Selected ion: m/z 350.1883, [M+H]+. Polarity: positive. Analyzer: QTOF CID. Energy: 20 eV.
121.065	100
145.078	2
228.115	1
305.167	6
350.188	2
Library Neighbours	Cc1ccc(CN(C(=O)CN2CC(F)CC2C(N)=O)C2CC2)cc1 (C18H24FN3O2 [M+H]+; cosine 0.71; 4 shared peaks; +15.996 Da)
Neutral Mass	349.1802
Formula	C18H24FN3O3
Fragments	305.167 C17H22FN2O2+
Neutral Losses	CH3NO (formamide (or NH3 + CO)) to 305.167
Smiles	COc1ccc(CN(C(=O)CN2CC(F)CC2C(N)=O)C2CC2)cc1
